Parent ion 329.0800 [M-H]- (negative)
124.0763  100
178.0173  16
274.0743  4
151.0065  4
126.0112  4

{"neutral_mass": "330.0884", "formula": "C16H15ClN4O2", "fragments": "274.0743 C14H13ClN3O-; 178.0173 C8H5ClN3-; 124.0763 C7H10NO-", "groups": "ketone, aniline nitrogen, nitrile, benzene ring, aryl chloride", "smiles": "CC(C)(C)c1cc(C(=O)C(C#N)=NNc2cccc(Cl)c2)no1", "name": "ESI-09", "instrument": "Orbitrap ID-X", "collision_energy": "NCE 30"}
